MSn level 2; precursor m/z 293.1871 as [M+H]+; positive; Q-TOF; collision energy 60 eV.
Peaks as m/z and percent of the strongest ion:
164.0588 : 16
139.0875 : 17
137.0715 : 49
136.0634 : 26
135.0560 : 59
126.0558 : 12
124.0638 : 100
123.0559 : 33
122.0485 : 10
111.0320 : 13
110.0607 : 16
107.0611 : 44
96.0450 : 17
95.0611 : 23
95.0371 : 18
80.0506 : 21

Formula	C16H24N2O3
Smiles	n1cc(N(C)C(=O)COC2CCC(C)CC2)ccc1OC
Name	N-(6-methoxypyridin-3-yl)-N-methyl-2-[(4-methylcyclohexyl)oxy]acetamide
